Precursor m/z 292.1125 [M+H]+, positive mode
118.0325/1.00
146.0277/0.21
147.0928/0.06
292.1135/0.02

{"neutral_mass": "291.1041", "formula": "C14H17N3O2S", "smiles": "CCc1ccc(-c2noc(CSCC(=O)NC)n2)cc1", "name": "2-({[3-(4-ethylphenyl)-1,2,4-oxadiazol-5-yl]methyl}sulfanyl)-N-methylacetamide", "instrument": "Bruker timsTOF Pro 2", "collision_energy": "20 eV"}
